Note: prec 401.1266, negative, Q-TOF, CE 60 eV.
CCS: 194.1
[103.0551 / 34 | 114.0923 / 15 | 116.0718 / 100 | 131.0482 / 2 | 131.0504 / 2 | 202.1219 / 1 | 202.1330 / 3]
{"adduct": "[M-H]-", "candidate_formulas": "C12H24F5N2O5P (-1.1 ppm), C16H32Cl2N2OS2 (+1.4 ppm), C21H23ClN2O4 (-1.9 ppm), C13H28FN4O3PS2 (+3.6 ppm), C17H30ClF2O2PS (-5.5 ppm); 169 CHNOPSFCl formulas within 10 ppm", "formula": "C21H23ClN2O4", "precursor_ion": "C21H22ClN2O4-", "fragments": "116.0718 C5H10NO2-, 114.0923 C6H12NO-, 103.0551 C8H7-", "groups": "carboxylic acid, amide, benzene ring, aryl chloride", "smiles": "c1ccccc1C(CC(=O)NC(C(=O)O)C(C)C)NC(=O)c1ccccc1Cl"}
